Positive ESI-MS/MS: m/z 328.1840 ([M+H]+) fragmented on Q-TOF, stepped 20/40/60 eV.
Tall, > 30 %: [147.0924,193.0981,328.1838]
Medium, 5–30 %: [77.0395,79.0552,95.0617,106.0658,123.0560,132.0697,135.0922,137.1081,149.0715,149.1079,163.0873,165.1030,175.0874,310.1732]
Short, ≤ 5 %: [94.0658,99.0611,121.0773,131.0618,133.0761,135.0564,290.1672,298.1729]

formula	C16H23F2N3O2
groups	amide; pyrazole
name	N-[(3,3-difluorocyclopentyl)methyl]-1-methyl-3-(oxan-4-yl)-1H-pyrazole-4-carboxamide
smiles	Cn1cc(C(=O)NCC2CCC(F)(F)C2)c(C2CCOCC2)n1
